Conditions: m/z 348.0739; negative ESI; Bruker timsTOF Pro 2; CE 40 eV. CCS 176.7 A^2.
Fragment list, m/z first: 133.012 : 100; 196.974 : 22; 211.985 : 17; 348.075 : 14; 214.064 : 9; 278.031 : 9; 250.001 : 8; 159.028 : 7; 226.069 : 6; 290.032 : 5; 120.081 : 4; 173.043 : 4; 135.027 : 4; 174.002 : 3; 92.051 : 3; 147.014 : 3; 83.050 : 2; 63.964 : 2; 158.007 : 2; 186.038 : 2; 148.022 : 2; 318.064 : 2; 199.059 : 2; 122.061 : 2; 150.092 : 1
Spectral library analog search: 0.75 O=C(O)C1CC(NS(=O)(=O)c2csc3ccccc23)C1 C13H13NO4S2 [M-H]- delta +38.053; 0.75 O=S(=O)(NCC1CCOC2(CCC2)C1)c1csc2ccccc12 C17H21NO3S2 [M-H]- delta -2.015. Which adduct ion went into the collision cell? [M-H]-. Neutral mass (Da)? 349.0806. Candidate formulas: C17H19NO3S2 (+1.5 ppm), C13H20Cl2F3NO2 (-3.3 ppm), C13H17ClFN3O5 (-8.3 ppm); 96 CHNOPSFCl formulas within 10 ppm. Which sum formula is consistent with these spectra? C17H19NO3S2. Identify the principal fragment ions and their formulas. 278.031 C13H12NO2S2-; 250.001 C11H8NO2S2-; 211.985 C8H6NO2S2-; 196.974 C8H5O2S2-; 133.012 C8H5S-. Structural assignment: O=S(=O)(NC1C2CCOC2C12CCC2)c1csc2ccccc12.
